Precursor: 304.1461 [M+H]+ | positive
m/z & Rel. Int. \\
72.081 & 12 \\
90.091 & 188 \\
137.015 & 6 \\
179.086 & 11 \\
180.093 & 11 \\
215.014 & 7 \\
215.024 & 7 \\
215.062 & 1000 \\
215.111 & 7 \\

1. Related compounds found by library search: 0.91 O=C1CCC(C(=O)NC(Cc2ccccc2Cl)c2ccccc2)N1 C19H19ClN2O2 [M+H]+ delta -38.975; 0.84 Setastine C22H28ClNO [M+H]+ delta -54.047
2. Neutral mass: 303.1390
3. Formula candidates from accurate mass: C9H18FN9S (-0.6 ppm), C18H22ClNO (-0.6 ppm), C7H20F2N7O2P (+1.3 ppm); 14 CHNOPSFCl formulas within 5 ppm
4. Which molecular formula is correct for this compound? C18H22ClNO
5. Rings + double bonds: 8
6. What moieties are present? tertiary amine; benzene ring; aryl chloride
7. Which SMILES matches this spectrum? CN(C)CCOC(C)(c1ccccc1)c1ccc(Cl)cc1
8. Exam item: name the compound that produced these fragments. Chlorphenoxamine
9. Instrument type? Orbitrap ID-X
10. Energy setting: 20% (normalized)
